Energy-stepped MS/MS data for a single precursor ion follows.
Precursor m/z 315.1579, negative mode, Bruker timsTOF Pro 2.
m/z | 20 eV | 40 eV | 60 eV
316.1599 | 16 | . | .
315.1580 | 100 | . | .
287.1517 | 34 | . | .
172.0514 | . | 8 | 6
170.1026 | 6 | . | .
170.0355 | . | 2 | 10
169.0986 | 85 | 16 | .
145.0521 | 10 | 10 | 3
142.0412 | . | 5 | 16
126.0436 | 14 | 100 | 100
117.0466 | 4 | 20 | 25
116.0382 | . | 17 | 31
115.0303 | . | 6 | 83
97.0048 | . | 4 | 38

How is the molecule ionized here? [M-H]-. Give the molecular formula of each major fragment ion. 169.0986 C8H13N2O2-; 145.0521 C7H5N4-; 117.0466 C7H5N2-. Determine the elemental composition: C15H20N6O2. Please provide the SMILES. CCNC(=O)C(NC(=O)c1cncc(-n2ccnn2)c1)C(C)C.
